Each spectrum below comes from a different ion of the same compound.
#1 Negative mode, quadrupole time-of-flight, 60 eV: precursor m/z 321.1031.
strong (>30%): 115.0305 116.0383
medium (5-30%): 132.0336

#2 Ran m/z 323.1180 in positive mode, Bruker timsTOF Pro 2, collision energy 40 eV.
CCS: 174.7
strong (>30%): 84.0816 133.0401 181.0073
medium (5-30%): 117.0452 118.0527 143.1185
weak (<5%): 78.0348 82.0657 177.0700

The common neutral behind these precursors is 322.1104 from 321.1031 as [M-H]-, 322.1107 from 323.1180 as [M+H]+.
formula: C14H18N4O3S
fragments: from the [M-H]- precursor, 116.0383 C7H4N2-; 115.0305 C7H3N2-
smiles: CNC(=O)C1CCCCN1S(=O)(=O)c1c[nH]c2ncccc12
